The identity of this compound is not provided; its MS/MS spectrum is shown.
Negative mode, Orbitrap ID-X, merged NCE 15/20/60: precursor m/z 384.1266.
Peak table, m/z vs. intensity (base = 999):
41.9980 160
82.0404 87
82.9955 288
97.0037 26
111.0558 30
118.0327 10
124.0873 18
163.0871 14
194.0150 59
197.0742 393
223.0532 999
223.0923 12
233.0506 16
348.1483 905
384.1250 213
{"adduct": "[M+Cl]-", "precursor_ion": "C16H23ClN5O2S-", "neutral_losses": "ClH (hydrogen chloride) to 348.1483", "formula": "C16H23N5O2S", "rdbe": "8", "groups": "amide; urea; thiophene; pyrazole", "smiles": "CCCn1nccc1NC(=O)NC(CC)C(=O)NCc1cccs1"}
